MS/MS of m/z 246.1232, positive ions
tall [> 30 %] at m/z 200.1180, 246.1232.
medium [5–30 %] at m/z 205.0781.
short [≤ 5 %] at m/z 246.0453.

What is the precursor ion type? [M+H]+. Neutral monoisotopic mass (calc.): 245.1164. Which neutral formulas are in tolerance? C8H16ClN7 (+1.4 ppm), C13H15N3O2 (-2.1 ppm), C5H17ClFN7O (-3.2 ppm), C8H15F4N3O (+3.3 ppm); 5 CHNOPSFCl formulas within 5 ppm. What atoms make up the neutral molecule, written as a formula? C13H15N3O2. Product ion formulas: 200.1180 C12H14N3+. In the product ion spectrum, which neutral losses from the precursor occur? CH2O2 (formic acid (or H2O + CO)) to 200.1180. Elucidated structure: Cc1cc(C)c2c(C3CC3)nn(CC(=O)O)c2n1. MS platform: Orbitrap ID-X. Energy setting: NCE 20%.
